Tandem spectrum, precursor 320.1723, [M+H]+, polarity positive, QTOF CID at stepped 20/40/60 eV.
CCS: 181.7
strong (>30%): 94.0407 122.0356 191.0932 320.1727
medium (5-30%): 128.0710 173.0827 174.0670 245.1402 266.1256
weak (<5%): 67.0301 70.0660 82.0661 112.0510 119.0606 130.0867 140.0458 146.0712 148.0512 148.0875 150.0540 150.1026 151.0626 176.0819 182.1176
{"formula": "C15H21N5O3", "smiles": "Nc1nccnc1C(=O)NC1CC(N(CC(=O)O)CC2CC2)C1"}
